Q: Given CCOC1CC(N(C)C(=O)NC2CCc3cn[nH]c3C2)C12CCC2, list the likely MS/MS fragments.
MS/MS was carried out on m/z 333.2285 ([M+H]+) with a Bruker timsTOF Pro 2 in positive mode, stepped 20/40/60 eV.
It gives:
30-100%: 170.1544 | 5-30%: 77.0389 / 91.0546 / 93.0703 / 95.0858 / 96.0813 / 121.0765 / 124.1125 / 333.2296 | 0-5%: 83.0858 / 94.0670 / 109.0889 / 111.0807 / 139.1122 / 164.0824
Ion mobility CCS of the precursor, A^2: 183.7
